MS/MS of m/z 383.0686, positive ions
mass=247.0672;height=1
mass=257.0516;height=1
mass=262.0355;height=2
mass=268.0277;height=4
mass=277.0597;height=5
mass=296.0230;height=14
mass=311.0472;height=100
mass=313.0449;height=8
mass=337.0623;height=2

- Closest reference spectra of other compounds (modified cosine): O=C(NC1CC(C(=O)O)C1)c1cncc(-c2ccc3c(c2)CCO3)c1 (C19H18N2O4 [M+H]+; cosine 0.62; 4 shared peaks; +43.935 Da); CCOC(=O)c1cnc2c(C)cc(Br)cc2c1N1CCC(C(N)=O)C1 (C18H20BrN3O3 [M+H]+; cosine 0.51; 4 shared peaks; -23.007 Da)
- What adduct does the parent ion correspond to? [M+H]+
- Which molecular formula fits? C17H13F3N2O3S
- Precursor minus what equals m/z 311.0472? C3H4O2
- Structure, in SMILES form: c1cc(OC)ccc1-c1cc(C(F)(F)F)c(C#N)c(SCCC(=O)O)n1
- Identify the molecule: 3-{[3-cyano-6-(4-methoxyphenyl)-4-(trifluoromethyl)pyridin-2-yl]sulfanyl}propanoic acid
- Instrument: Bruker timsTOF Pro 2
- CE: 40 eV
- CCS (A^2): 184.2
